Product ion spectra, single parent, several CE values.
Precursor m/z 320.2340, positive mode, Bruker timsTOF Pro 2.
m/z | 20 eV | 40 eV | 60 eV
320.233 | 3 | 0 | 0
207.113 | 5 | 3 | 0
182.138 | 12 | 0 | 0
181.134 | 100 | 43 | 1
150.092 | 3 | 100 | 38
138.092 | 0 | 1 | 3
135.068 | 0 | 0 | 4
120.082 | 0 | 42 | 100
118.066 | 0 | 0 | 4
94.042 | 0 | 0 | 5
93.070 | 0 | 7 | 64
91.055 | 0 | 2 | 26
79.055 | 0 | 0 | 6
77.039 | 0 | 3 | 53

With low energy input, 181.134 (C10H17N2O+) is the prominent product ion; with high energy input, 120.082 (C8H10N+) is.
{"adduct": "[M+H]+", "fragments": "181.134 C10H17N2O+; 150.092 C9H12NO+; 120.082 C8H10N+; 93.070 C7H9+; 91.055 C7H7+", "formula": "C18H29N3O2", "name": "1-cycloheptyl-3-[(4-methoxy-3,5-dimethylpyridin-2-yl)methyl]-3-methylurea", "smiles": "COc1c(C)cnc(CN(C)C(=O)NC2CCCCCC2)c1C"}
